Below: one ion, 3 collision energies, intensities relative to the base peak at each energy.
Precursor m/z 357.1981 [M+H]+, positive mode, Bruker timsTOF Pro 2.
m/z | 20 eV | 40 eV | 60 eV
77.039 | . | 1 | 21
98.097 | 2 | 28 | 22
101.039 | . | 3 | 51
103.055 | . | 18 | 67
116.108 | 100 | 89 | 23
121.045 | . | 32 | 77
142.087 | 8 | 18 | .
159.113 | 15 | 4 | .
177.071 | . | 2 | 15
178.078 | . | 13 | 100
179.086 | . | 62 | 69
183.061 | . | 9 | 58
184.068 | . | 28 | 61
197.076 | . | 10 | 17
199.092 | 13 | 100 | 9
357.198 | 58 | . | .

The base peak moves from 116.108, C6H14NO+, at the lowest energy to 178.078, C14H10+, at the highest.
Question: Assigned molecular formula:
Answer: C21H25FN2O2
Question: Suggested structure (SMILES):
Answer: O=C(NC(Cc1ccccc1)c1ccccc1F)N1CCC(CO)CC1
